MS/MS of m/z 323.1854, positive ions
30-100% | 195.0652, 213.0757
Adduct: [M+H]+
Formula: C18H26O5
Fragments: 213.0757 C10H13O5+; 195.0652 C10H11O4+
Name: 3,5-dimethylcyclohexyl 2,4,5-trimethoxybenzoate
Smiles: O(C(=O)c1cc(OC)c(OC)cc1OC)C1CC(C)CC(C)C1
Instrument: Orbitrap ID-X
Collision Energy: 15% (normalized)
